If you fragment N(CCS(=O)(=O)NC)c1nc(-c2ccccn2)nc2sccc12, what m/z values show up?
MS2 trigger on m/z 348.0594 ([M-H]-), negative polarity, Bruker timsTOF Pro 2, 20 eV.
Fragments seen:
348.0602 999 C14H14N5O2S2-
93.9967 688 CH4NO2S-
227.0398 225 C11H7N4S-
108.0126 158 C2H6NO2S-
253.0551 149 C13H9N4S-
64.9703 38 HO2S-
63.9623 23 O2S-
CCS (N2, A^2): 179.6
